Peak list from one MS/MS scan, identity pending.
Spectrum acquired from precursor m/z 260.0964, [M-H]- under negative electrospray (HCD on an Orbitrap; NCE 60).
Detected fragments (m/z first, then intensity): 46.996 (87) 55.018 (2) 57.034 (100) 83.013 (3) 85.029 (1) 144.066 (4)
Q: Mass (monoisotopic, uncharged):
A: 261.1035
Q: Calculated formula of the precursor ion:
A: C11H18NO4S-
Q: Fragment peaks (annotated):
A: 144.066 C6H10NO3-; 57.034 C3H5O-; 46.996 CH3S-
Q: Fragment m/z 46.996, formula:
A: CH3S-
Q: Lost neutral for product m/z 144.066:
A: C5H8OS
Q: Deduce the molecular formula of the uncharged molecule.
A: C11H19NO4S
Q: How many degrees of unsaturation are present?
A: 3
Q: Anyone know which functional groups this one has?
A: carboxylic acid; amide; thioether; morpholine
Q: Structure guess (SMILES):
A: CSCC(C)C(=O)N1CCOCC1CC(=O)O
